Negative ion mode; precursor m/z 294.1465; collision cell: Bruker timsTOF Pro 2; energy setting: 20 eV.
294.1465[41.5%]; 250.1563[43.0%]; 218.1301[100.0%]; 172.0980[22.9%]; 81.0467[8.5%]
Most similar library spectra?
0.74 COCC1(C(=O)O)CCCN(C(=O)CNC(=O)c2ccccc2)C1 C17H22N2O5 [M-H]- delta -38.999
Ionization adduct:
[M-H]-
How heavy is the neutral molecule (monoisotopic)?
295.1532
Deduce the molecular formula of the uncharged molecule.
C14H21N3O4
Write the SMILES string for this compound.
COCC1(C(=O)O)CCCN(C(=O)Cn2cc(C)cn2)C1
Assigned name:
3-(methoxymethyl)-1-[2-(4-methyl-1H-pyrazol-1-yl)acetyl]piperidine-3-carboxylic acid
